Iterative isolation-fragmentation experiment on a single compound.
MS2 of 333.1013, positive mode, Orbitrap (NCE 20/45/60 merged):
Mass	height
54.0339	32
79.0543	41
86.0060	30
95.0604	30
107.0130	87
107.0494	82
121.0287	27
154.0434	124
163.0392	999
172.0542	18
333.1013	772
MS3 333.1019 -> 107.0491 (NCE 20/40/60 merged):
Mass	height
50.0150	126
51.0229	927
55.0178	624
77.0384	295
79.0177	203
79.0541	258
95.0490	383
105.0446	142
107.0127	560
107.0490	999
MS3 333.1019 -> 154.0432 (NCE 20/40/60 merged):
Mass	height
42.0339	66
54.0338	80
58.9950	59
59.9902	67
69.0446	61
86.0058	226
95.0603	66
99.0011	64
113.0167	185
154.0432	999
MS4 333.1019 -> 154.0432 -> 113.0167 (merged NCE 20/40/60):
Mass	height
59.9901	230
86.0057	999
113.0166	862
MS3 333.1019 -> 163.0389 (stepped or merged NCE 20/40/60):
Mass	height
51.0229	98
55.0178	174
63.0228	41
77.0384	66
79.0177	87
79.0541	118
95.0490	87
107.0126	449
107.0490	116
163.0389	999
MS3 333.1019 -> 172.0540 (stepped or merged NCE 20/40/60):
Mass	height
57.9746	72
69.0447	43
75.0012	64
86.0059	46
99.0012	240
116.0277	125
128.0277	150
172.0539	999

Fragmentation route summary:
C15H17N4O3S+ -(C8H10N4O2S)-> C7H7O+
C15H17N4O3S+ -(C9H9NO3)-> C6H8N3S+ -(C2H3N)-> C4H5N2S+
C15H17N4O3S+ -(C6H10N4S)-> C9H7O3+
Adduct	[M+H]+
Formula	C15H16N4O3S
Smiles	Cc1nnc(N2CC(NC(=O)c3cccc4c3OCCO4)C2)s1
